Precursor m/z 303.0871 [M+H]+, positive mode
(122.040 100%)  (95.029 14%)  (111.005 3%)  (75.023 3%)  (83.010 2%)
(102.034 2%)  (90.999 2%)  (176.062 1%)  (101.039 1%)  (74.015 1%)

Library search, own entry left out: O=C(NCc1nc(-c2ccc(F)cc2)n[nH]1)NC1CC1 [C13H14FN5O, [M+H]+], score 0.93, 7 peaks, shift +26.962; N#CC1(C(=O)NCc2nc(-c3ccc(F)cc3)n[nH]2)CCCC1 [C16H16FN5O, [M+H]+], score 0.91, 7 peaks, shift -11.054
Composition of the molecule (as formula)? C12H10F4N4O
Sum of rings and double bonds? 8
Structure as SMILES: O=C(CC(F)(F)F)NCc1nc(-c2ccc(F)cc2)n[nH]1
Which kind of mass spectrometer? Bruker timsTOF Pro 2
Which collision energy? 60 eV
Collision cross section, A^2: 162.8
